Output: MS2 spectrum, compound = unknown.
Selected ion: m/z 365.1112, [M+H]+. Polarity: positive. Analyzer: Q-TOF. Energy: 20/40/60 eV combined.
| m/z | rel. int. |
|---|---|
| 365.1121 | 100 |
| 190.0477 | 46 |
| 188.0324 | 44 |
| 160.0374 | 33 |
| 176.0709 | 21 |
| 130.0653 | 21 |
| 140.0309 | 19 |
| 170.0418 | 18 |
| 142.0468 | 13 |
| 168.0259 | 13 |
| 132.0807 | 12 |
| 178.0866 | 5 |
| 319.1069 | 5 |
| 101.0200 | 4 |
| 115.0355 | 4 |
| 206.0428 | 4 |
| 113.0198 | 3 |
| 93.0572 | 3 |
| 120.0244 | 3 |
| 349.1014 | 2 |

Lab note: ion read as [M+H]+, so M = 365.1112 - 1.0073 = 364.1039 Da.
Of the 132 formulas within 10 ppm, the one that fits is C18H15F3N2O3 (+1.2 ppm, RDBE 11).
How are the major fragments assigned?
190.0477 C8H7F3NO+, loss of C10H9NO2
188.0324 C8H5F3NO+, loss of C10H11NO2
176.0709 C10H10NO2+, loss of C8H6F3NO
168.0259 C8H4F2NO+, loss of C10H12FNO2
160.0374 C7H5F3N+, loss of C11H11NO3
142.0468 C7H6F2N+, loss of C11H10FNO3
140.0309 C7H4F2N+, loss of C11H12FNO3
132.0807 C9H10N+, loss of C9H6F3NO3
130.0653 C9H8N+, loss of C9H8F3NO3
Putative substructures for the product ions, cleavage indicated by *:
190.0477 *C(=O)c1ccc(C(F)(F)F)nc1C
188.0324 *C(=O)c1ccc(C(F)(F)F)nc1C
176.0709 *N1Cc2ccccc2CC1C(=O)O
160.0374 *c1ccc(C(F)(F)F)nc1C
Annotation: Cc1nc(C(F)(F)F)ccc1C(=O)N1Cc2ccccc2CC1C(=O)O, C18H15F3N2O3
